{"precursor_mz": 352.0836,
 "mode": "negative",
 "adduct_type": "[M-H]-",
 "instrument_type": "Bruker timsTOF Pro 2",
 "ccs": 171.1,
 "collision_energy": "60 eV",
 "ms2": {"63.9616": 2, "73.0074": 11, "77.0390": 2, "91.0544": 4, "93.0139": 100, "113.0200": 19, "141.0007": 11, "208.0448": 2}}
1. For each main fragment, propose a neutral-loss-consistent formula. 141.0007 C6H5O2S-, 113.0200 C6H3F2-, 93.0139 C6H2F-
2. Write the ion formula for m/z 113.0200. C6H3F2-
3. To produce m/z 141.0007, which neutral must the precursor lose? C11H11F2NO
4. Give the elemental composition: C17H17F2NO3S
5. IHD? 9
6. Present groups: sulfonamide; benzene ring; aryl fluoride
7. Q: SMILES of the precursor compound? O=S(=O)(NC1(c2ccc(F)cc2F)CCOCC1)c1ccccc1
